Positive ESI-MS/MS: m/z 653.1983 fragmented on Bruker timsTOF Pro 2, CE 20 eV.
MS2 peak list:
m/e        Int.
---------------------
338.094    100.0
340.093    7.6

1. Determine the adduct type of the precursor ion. [2M+Na]+
2. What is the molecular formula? C16H17N3O2S
